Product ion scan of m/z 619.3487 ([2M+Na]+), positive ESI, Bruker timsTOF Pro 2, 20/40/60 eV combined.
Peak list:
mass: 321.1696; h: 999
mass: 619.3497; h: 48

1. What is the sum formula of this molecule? C17H22N4O
